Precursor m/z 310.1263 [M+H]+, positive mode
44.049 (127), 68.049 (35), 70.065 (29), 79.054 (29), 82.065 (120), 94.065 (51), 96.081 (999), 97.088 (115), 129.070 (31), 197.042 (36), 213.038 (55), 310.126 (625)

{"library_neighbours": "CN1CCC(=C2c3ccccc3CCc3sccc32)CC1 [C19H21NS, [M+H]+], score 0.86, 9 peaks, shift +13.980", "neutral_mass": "309.1187", "candidate_formulas": "C19H19NOS (+0.9 ppm), C11H20F5NOS (+1.4 ppm), C10H20ClN5O4 (-4.4 ppm), C13H22Cl2FN3 (+5.0 ppm); 17 CHNOPSFCl formulas within 5 ppm", "formula": "C19H19NOS", "fragments": "213.038 C13H9OS+; 197.042 C13H9S+; 97.088 C6H11N+; 96.081 C6H10N+; 94.065 C6H8N+; 82.065 C5H8N+; 68.049 C4H6N+; 44.049 C2H6N+", "class": "Organoheterocyclic compounds / Cycloheptathiophenes", "groups": "ketone; tertiary amine; benzene ring; thiophene", "smiles": "CN1CCC(=C2c3ccccc3CC(=O)c3sccc32)CC1", "name": "ketotifen", "instrument": "Orbitrap ID-X", "collision_energy": "merged NCE 20/45/60"}
